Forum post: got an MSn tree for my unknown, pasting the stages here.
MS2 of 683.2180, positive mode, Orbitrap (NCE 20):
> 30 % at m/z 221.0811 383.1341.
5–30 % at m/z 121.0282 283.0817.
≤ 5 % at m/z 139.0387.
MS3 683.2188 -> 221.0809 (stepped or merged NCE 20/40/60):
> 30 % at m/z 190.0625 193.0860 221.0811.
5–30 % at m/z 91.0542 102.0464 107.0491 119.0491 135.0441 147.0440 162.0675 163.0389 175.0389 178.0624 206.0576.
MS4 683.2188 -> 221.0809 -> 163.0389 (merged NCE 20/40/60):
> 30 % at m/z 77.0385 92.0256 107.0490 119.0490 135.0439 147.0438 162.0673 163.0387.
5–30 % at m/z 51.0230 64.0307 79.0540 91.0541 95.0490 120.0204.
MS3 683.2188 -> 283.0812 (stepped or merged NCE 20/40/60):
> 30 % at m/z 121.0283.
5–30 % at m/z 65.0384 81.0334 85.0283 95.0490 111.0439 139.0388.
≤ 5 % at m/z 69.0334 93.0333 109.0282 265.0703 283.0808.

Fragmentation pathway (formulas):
C31H39O17+ -(C19H26O13)-> C12H13O4+ -(C3H6O)-> C9H7O3+
C31H39O17+ -(C18H24O10)-> C13H15O7+
adduct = [M+H]+
formula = C31H38O17
class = Cinnamic acids and derivatives / Hydroxycinnamic acids and derivatives
smiles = COc1cc(C=CC(=O)OC2C(O)C(CO)OC2(CO)OC2OC(COC(=O)c3ccc(O)cc3)C(O)C(O)C2O)cc(OC)c1OC
name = Tenuifoliside A
main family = Polygalaceae
